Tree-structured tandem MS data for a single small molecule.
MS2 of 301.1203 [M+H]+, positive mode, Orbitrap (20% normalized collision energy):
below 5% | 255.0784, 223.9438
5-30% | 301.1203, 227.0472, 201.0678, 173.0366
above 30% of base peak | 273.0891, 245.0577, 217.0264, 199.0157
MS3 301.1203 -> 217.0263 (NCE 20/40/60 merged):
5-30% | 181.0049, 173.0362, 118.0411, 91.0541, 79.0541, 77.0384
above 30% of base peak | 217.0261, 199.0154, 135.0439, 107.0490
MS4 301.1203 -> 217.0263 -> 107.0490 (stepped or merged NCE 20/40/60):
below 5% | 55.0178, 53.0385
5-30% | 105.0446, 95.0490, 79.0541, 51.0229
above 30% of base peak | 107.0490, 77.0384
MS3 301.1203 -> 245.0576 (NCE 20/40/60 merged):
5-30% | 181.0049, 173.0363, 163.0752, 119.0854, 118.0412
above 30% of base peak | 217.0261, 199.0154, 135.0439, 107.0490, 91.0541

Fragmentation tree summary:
C14H22O5P+ -(C4H8)-> C10H14O5P+
1. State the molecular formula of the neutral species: C14H21O5P
2. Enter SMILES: P(=O)(Cc1ccc(C(=O)OCC)cc1)(OCC)OCC
